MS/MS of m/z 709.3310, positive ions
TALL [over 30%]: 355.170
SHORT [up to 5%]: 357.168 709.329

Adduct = [2M+H]+
Formula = C17H26N2O4S
Precursor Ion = C34H53N4O8S2+
Instrument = Bruker timsTOF Pro 2
Collision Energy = 20 eV
Ccs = 261.9
